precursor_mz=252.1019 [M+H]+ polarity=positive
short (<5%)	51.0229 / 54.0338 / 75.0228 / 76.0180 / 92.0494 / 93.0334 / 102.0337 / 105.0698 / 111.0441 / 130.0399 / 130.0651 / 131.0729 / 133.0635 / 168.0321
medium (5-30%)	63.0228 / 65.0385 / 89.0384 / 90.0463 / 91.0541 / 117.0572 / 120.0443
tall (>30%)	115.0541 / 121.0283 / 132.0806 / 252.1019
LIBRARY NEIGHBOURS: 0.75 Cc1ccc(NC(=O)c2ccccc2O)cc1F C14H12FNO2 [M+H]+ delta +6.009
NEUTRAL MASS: 251.0946
FORMULA: C16H13NO2
DIAGNOSTIC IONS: 91.0541 = benzyl/tropylium
SMILES: C1(c2ccccc2O)=NC2c3ccccc3CC2O1
INSTRUMENT: Orbitrap ID-X, MSn scans merged into one pseudo-MS2
COLLISION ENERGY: NCE 20/30/40/45/60 merged
